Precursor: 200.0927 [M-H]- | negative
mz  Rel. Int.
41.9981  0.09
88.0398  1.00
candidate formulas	C9H15NO4 (-0.7 ppm)
formula	C9H15NO4
diagnostic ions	41.9981 = cyanate
smiles	CC(NC(=O)C1CCOCC1)C(=O)O
instrument	Orbitrap ID-X
collision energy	60% (normalized)
